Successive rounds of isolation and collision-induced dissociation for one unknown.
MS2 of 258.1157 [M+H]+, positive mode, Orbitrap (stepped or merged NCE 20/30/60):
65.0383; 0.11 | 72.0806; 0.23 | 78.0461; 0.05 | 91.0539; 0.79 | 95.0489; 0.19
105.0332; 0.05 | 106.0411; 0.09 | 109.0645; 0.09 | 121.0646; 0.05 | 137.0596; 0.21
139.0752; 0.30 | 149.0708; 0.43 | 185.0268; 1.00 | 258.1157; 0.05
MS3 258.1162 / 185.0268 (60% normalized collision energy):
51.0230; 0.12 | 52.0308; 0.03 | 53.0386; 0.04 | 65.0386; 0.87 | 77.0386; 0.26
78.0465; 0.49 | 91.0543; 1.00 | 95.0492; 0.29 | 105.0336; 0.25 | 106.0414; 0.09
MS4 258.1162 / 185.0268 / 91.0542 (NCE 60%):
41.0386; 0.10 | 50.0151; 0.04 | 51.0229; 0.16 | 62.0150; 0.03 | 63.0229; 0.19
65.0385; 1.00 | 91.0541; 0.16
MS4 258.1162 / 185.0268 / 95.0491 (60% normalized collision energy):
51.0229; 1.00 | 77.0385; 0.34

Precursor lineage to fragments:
C12H20NO3S+, minus C4H11N gives C8H9O3S+, minus CH2O3S gives C7H7+
{"formula": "C12H19NO3S", "name": "N,N-diethyl-4-methoxy-3-methylbenzenesulfonamide", "smiles": "CCN(CC)S(=O)(=O)c1ccc(OC)c(C)c1"}
